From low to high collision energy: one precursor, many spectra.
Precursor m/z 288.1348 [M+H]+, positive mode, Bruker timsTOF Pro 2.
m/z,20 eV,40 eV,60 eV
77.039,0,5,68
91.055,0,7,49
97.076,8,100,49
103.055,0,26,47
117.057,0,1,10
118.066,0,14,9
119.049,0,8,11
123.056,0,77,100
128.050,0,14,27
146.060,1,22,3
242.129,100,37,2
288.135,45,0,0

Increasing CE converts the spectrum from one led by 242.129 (C14H16N3O+) to one led by 123.056 (C6H7N2O+).
fragments: 242.129 C14H16N3O+, 146.060 C9H8NO+, 128.050 C9H6N+, 123.056 C6H7N2O+, 119.049 C8H7O+, 118.066 C8H8N+, 117.057 C8H7N+, 103.055 C8H7+
formula: C15H17N3O3
name: 2-[3-(1,3-dimethyl-1H-pyrazole-5-amido)phenyl]propanoic acid
smiles: Cc1cc(C(=O)Nc2cccc(C(C)C(=O)O)c2)n(C)n1
